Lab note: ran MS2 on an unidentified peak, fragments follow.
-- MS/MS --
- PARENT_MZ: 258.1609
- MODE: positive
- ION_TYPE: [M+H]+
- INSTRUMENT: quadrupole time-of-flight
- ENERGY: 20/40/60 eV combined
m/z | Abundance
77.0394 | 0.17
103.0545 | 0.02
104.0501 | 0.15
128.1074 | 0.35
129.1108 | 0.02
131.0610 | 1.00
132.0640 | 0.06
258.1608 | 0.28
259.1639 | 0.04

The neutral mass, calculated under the [M+H]+ assumption, is 258.1609 - 1.0073 = 257.1536 Da.
Got 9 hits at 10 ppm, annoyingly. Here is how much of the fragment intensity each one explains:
C12H20FN3O2 -1.3 ppm, 29%
C15H19N3O +3.2 ppm, 93%
C13H24NO2P -3.3 ppm, 29%
Going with C15H19N3O here - most fragments fit it, +3.2 ppm off, RDBE 8.
What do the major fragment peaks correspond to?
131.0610 C8H7N2+, loss of C7H13NO
128.1074 C7H14NO+, loss of C8H6N2
77.0394 C6H5+, loss of C9H15N3O; phenyl
Conclusion: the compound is c1ccc2c(CN3CCCC4COCC43)n[nH]c2c1, formula C15H19N3O.
